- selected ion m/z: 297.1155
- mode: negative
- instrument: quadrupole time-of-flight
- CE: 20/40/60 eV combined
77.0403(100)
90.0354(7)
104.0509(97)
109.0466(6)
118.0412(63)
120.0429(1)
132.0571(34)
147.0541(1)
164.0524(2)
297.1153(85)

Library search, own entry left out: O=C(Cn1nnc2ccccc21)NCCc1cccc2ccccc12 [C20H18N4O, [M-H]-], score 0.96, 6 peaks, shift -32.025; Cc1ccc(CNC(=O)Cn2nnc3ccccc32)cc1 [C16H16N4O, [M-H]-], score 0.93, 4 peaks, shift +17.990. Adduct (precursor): [M-H]-. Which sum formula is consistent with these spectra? C16H15FN4O. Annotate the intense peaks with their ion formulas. 132.0571 C7H6N3-; 118.0412 C6H4N3-; 109.0466 C7H6F-. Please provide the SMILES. O=C(Cn1nnc2ccccc21)NCCc1cccc(F)c1. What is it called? 2-(1H-1,2,3-benzotriazol-1-yl)-N-[2-(3-fluorophenyl)ethyl]acetamide.
